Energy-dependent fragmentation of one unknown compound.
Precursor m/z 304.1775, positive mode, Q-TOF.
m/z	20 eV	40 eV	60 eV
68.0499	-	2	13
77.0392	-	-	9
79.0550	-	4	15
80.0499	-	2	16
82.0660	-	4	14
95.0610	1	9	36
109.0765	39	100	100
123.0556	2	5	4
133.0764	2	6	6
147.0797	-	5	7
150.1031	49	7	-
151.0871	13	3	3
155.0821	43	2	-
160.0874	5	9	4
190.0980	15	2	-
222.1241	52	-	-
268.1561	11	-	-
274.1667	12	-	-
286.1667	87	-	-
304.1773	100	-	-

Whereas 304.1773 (C15H22N5O2+) is the most intense fragment under gentle conditions, 109.0765 (C6H9N2+) prevails under harsh ones.
ADDUCT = [M+H]+
FORMULA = C15H21N5O2
NAME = 2-(3,5-dimethyl-1H-pyrazol-1-yl)-N-[(2S,3S)-2-(1-methyl-1H-pyrazol-5-yl)oxolan-3-yl]acetamide
SMILES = N(C(=O)Cn1nc(C)cc1C)C1CCOC1c1ccnn1C
